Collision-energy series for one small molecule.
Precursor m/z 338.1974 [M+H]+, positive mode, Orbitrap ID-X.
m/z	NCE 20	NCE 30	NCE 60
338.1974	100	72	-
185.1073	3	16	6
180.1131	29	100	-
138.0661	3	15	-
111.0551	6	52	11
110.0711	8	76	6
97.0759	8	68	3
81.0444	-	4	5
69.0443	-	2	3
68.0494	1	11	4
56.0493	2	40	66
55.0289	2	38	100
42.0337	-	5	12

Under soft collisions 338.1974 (C19H24N5O+) leads; under hard collisions 55.0289 (C2H3N2+) leads.
Fragments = 185.1073 C12H13N2+; 180.1131 C9H14N3O+; 138.0661 C6H8N3O+; 111.0551 C5H7N2O+; 110.0711 C5H8N3+; 97.0759 C5H9N2+; 68.0494 C4H6N+; 56.0493 C3H6N+
Formula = C19H23N5O
Smiles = CC(C)c1noc(CN2CC(n3c(C4CC4)nc4ccccc43)C2)n1
Name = 2-cyclopropyl-1-(1-{[3-(propan-2-yl)-1,2,4-oxadiazol-5-yl]methyl}azetidin-3-yl)-1H-1,3-benzodiazole
